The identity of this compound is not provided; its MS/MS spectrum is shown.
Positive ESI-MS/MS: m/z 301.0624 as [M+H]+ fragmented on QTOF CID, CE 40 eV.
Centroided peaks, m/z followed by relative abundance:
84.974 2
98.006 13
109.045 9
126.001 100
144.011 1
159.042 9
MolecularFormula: C13H11F3N2OS. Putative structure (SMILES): O=C(NC(c1ccccc1)C(F)(F)F)c1csc(C)n1.
